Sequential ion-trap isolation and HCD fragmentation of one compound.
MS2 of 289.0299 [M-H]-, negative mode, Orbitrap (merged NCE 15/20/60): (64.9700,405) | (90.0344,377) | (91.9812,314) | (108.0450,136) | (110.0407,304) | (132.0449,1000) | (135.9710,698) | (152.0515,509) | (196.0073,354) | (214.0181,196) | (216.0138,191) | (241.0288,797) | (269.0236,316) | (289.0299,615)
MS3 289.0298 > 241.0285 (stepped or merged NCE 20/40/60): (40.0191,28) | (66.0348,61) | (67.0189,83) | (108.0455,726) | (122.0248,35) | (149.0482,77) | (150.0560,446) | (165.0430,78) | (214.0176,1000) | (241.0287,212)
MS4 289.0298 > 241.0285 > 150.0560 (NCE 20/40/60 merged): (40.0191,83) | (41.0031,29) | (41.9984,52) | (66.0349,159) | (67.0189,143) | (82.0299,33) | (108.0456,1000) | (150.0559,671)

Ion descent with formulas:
C10H10FN2O5S- -(CHFO)-> C9H9N2O4S-
1. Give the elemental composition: C10H11FN2O5S
2. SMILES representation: CC(=O)Nc1ccc(S(=O)(=O)NCC(=O)O)c(F)c1
